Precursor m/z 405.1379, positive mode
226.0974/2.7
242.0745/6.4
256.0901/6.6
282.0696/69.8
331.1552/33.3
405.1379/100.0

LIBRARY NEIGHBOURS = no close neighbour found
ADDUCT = [M+H]+
NEUTRAL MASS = 404.1307
FORMULA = C22H20N4O2S
FRAGMENTS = 282.0696 C15H12N3OS+, 256.0901 C14H14N3S+, 242.0745 C13H12N3S+
GROUPS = amide, methoxy, thioether, benzene ring, pyrazole, pyrimidine
SMILES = COc1ccc(NC(=O)CSc2cc(C)nc3c(-c4ccccc4)cnn23)cc1
INSTRUMENT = Orbitrap ID-X
COLLISION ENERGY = 20% (normalized)
